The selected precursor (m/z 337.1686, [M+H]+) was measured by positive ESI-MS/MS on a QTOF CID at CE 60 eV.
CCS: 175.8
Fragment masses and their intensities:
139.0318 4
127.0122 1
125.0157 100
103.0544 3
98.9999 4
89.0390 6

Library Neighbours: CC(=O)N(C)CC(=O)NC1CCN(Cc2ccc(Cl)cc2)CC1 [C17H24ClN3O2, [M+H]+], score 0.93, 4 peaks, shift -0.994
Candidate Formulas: C18H25ClN2O2 (+2.6 ppm), C16H29FO2S2 (+6.0 ppm), C15H25FO7 (+8.6 ppm), C16H24ClF3N2 (+9.9 ppm); 45 CHNOPSFCl formulas within 10 ppm
Formula: C18H25ClN2O2
Smiles: CN1CCOC2CN(C(=O)C(C)(C)Cc3cccc(Cl)c3)CC21
Name: 1-[(4aS,7aR)-4-methyl-octahydropyrrolo[3,4-b][1,4]oxazin-6-yl]-3-(3-chlorophenyl)-2,2-dimethylpropan-1-one
